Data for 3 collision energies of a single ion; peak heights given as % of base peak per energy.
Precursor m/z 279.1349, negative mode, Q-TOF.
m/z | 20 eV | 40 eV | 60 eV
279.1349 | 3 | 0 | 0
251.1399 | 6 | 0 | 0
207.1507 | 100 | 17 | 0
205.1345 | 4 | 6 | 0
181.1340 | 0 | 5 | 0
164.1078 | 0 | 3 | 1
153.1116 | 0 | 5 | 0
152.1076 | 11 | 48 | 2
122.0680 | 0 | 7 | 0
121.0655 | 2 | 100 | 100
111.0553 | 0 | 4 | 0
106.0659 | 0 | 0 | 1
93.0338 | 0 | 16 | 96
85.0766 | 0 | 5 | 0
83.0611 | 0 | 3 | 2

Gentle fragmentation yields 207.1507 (C12H19N2O-) as the main ion, while stronger fragmentation makes 121.0655 (C8H9O-) the main ion.
Precursor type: [M-H]-
Assign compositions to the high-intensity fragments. 207.1507 C12H19N2O-, 152.1076 C9H14NO-, 121.0655 C8H9O-, 93.0338 C6H5O-
What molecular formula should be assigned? C14H20N2O4
Report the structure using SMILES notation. C1CCCC=C1CC(=O)N1CCN(C(=O)C(=O)O)CC1
